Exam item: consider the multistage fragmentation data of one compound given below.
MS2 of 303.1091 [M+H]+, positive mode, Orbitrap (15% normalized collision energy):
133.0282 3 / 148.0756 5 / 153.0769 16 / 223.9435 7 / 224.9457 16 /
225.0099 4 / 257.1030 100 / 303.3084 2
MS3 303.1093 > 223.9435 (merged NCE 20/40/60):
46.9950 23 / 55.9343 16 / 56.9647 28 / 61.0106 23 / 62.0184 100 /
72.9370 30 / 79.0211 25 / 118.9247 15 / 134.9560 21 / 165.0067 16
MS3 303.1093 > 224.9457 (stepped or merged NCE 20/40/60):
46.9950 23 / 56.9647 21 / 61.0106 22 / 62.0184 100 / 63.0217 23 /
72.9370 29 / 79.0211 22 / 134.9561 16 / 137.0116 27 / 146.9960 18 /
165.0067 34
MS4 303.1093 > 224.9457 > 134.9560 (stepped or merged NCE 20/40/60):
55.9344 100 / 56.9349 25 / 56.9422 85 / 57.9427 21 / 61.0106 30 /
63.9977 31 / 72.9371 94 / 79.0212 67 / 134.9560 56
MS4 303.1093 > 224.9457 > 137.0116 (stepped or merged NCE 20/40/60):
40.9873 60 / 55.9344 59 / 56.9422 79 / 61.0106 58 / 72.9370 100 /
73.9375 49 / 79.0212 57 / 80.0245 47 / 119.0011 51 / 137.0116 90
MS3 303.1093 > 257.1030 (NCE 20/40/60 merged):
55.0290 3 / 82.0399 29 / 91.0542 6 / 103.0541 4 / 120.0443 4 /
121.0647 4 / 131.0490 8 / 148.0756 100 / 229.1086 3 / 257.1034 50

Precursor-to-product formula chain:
C14H15N4O4+ -(CH2O2)-> C13H13N4O2+
formula	C14H14N4O4
smiles	c1cnn(CC(=O)N2CCOc3ccccc3C2C(=O)O)n1
